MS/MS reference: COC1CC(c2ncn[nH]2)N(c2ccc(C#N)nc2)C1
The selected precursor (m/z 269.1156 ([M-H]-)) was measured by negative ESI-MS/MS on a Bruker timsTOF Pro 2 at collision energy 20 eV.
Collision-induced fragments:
269.116 100 C13H13N6O-
237.090 62 C12H9N6-
118.041 50 C6H4N3-
138.067 37 C6H8N3O-
106.041 8 C5H4N3-
123.043 7
254.092 6 C12H10N6O-
150.067 3 C7H8N3O-
Ion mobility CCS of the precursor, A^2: 163.4
